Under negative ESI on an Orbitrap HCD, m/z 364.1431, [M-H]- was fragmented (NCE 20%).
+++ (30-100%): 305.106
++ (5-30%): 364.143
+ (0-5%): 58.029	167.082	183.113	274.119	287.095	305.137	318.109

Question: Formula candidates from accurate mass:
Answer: C18H24ClN3O3 (-0.7 ppm), C15H28Cl2F3NO (+1.0 ppm), C15H27NO7S (-1.2 ppm), C18H27Cl2F2N (+4.1 ppm); 36 CHNOPSFCl formulas within 5 ppm
Question: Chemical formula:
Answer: C18H24ClN3O3
Question: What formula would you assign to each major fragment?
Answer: 305.106 C16H18ClN2O2-, 274.119 C14H16N3O3-, 167.082 C8H11N2O2-, 58.029 C2H4NO-
Question: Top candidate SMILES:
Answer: C1CCCC1(NC(=O)CC(NC(C)=O)c1ccc(Cl)cc1)C(=O)NC
